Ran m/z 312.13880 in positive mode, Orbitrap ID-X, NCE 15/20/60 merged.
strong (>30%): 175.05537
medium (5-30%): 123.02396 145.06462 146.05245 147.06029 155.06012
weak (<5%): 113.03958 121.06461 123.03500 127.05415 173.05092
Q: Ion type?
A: [M+H]+
Q: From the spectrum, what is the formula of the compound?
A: C19H18FNO2
Q: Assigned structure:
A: COc1ccc(CNCc2ccc(-c3ccc(F)cc3)o2)cc1
Q: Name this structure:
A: 1-[5-(4-fluorophenyl)furan-2-yl]-N-(4-methoxybenzyl)methanamine
